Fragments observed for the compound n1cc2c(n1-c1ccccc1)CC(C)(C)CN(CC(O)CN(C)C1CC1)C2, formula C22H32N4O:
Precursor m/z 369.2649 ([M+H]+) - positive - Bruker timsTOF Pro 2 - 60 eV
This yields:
High, above 30% of base peak: [84.081 [C5H10N+]	144.081	156.069 [C10H8N2+]	171.092 [C11H11N2+]]
Mid, 5-30%: [82.065 [C5H8N+]	86.096 [C5H12N+]	127.054	128.107 [C7H14NO+]	130.065 [C9H8N+]	143.073	154.066 [C11H8N+]	170.085 [C11H10N2+]	183.092 [C12H11N2+]	195.092 [C13H11N2+]	196.099 [C13H12N2+]	211.123 [C14H15N2+]]
CCS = 194.5
